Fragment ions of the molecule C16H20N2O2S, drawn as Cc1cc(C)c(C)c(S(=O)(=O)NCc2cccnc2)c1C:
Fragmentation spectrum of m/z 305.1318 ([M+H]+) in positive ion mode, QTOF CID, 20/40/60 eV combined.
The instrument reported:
**major [over 30%]** 79.042 [C5H5N+], 107.061 [C6H7N2+], 305.132 [C16H21N2O2S+]
**moderate [5 to 30%]** 80.049 [C5H6N+], 93.058 [C6H7N+], 133.102 [C10H13+], 134.107
**minor [up to 5%]** 119.086 [C9H11+]
Ion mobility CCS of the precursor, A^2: 175.4
